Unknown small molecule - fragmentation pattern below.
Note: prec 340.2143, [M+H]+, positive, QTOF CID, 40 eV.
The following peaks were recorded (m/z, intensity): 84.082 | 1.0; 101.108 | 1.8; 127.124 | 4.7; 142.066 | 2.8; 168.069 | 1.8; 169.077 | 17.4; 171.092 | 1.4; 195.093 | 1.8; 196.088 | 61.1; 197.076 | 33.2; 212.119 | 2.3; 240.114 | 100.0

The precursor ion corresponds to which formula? C19H26N5O+. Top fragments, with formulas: 240.114 C14H14N3O+; 196.088 C12H10N3+; 169.077 C11H9N2+; 127.124 C7H15N2+. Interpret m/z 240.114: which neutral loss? C5H12N2. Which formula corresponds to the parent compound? C19H25N5O. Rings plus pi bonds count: 10. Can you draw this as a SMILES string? CN1CCN(CCNC(=O)c2ccnc(-c3ccccc3)c2N)CC1.
